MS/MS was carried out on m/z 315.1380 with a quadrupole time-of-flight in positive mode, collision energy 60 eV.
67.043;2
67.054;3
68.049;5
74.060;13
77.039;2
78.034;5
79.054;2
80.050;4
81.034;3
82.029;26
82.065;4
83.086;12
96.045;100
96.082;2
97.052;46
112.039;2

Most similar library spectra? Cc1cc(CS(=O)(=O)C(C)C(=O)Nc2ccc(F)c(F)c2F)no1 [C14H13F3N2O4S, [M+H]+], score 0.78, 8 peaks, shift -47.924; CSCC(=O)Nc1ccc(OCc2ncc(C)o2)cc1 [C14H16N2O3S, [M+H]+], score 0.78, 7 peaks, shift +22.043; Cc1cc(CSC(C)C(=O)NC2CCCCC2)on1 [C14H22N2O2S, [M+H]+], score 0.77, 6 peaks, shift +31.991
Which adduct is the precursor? [M+H]+
What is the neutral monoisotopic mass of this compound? 314.1300
Candidate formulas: C14H22N2O4S (+2.2 ppm), C12H27O5PS (-3.0 ppm), C10H22N2O9 (-5.8 ppm), C15H23FN2S2 (+6.5 ppm); 47 CHNOPSFCl formulas within 10 ppm
What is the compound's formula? C14H22N2O4S
2D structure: Cc1cc(CS(=O)(=O)C(C)C(=O)NC2CCCCC2)no1
